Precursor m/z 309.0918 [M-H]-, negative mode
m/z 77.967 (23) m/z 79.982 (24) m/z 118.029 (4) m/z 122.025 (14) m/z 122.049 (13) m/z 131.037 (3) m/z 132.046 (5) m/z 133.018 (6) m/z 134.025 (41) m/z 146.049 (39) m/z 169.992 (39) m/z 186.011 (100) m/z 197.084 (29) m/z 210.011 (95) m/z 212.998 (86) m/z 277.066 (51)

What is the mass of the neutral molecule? 310.0987
Formula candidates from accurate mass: C14H18N2O4S (+1.1 ppm), C12H17F3N2O2S (+9.0 ppm), C8H18ClF3N4O3 (-9.3 ppm); 56 CHNOPSFCl formulas within 10 ppm
Molecular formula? C14H18N2O4S
Functional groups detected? amide, methoxy, sulfonamide, benzene ring
Canonical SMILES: COc1ccc(S(N)(=O)=O)cc1NC(=O)CC1C=CCC1
Compound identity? 2-(cyclopent-2-en-1-yl)-N-(2-methoxy-5-sulfamoylphenyl)acetamide
Which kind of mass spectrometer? Bruker timsTOF Pro 2
Which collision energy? 40 eV
Collision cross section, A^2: 174.8
